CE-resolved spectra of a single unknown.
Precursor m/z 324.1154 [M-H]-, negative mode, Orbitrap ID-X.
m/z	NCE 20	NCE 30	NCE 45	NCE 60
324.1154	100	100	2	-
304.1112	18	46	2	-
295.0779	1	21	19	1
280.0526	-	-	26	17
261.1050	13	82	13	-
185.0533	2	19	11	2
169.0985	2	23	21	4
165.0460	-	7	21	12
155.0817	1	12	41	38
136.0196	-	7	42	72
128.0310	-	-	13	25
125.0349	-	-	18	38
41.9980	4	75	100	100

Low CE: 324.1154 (C15H16F2N3O3-) most intense. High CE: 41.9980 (CNO-) most intense.
{"fragments": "304.1112 C15H15FN3O3-; 295.0779 C13H11F2N3O3-; 261.1050 C14H14FN2O2-; 185.0533 C8H7F2N2O-; 169.0985 C8H13N2O2-; 155.0817 C7H11N2O2-; 128.0310 C6H4F2N-; 125.0349 C5H5N2O2-", "formula": "C15H17F2N3O3", "smiles": "CCC1(CC)NC(=O)N(CC(=O)Nc2ccc(F)cc2F)C1=O", "name": "2-(4,4-diethyl-2,5-dioxoimidazolidin-1-yl)-N-(2,4-difluorophenyl)acetamide"}
